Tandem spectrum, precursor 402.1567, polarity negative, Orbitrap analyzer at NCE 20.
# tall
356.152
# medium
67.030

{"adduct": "[M+HCOO]-", "candidate_formulas": "C21H27NS2 (0.0 ppm), C13H23N7O3S (+0.5 ppm), C21H19N5O (-1.3 ppm), C10H21F2N7O5 (+3.6 ppm); 27 CHNOPSFCl formulas within 5 ppm", "formula": "C21H19N5O", "groups": "amide; benzene ring; imidazole", "smiles": "O=C(Nc1ccc(Cn2ccnc2)cc1)c1cccc(Cn2ccnc2)c1"}
